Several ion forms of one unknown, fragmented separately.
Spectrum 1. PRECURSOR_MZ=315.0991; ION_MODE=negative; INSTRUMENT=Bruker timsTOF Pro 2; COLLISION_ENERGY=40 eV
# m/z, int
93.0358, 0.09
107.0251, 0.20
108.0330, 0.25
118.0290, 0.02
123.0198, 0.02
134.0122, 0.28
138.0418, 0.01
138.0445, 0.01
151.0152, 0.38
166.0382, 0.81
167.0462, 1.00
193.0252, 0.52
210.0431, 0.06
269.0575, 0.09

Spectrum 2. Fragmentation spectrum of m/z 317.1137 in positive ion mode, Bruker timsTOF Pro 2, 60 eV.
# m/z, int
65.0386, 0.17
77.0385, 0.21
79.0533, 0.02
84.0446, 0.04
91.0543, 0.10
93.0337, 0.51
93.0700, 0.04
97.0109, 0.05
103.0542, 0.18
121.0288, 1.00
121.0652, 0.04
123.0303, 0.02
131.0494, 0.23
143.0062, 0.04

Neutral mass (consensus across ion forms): 316.1064 from 315.0991 as [M-H]-; 316.1064 from 317.1137 as [M+H]+
1. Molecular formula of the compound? C16H16N2O5
2. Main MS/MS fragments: from the [M+H]+ precursor, 131.0494 C9H7O+, 121.0288 C7H5O2+, 103.0542 C8H7+, 93.0337 C6H5O+, 77.0385 C6H5+
3. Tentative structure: CCOc1ccccc1C(=O)Nc1cc(C(=O)OC)c[nH]c1=O
